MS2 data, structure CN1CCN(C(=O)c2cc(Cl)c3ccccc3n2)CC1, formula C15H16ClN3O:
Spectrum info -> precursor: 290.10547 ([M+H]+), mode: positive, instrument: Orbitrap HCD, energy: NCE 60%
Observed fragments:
Tall (above 30% of base peak): m/z 180.02103 162.01047
Medium (5-30%): m/z 189.02139
Short (below 5%): m/z 127.04156 191.03706 45.03351 247.06323 58.06509
